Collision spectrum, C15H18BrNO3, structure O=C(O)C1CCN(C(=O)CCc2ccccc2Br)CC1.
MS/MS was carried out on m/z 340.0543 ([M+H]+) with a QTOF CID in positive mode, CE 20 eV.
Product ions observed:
340.0551 (513)
182.9815 (86)
130.0874 (999)
112.0768 (170)
CCS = 165.9
